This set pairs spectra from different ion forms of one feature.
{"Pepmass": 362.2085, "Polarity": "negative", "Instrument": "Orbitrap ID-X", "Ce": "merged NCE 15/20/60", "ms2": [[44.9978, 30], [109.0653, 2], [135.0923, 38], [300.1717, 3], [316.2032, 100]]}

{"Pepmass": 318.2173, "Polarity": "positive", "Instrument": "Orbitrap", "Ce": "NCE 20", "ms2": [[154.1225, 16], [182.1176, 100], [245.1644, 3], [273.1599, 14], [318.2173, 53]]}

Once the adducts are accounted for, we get 317.2103 from 362.2085 as [M+HCOO]-; 317.2100 from 318.2173 as [M+H]+.
- Identify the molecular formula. C18H27N3O2
- Assign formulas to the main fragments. from the [M+H]+ precursor, 273.1599 C16H21N2O2+, 245.1644 C15H21N2O+, 182.1176 C10H16NO2+, 154.1225 C9H16NO+
- Molecular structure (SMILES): CC(C)c1cncc(NC(=O)C2CCC(C(=O)N(C)C)CC2)c1
